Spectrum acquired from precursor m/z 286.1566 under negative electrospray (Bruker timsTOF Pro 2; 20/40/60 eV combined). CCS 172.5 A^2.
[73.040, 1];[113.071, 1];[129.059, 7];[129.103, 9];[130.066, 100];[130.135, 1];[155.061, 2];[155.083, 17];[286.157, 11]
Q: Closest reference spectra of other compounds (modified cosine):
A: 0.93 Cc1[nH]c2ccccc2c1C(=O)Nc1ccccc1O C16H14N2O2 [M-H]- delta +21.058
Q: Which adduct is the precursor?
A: [M-H]-
Q: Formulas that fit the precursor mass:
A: C8H23ClFN7O (+0.7 ppm), C16H21N3O2 (+1.7 ppm), C13H25ClF3N (+3.9 ppm), C10H23F2N3O4 (-6.2 ppm); 14 CHNOPSFCl formulas within 10 ppm
Q: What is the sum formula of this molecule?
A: C16H21N3O2
Q: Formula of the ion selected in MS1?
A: C16H20N3O2-
Q: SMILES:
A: Cc1[nH]c2ccccc2c1C(=O)NCC(=O)NC(C)(C)C
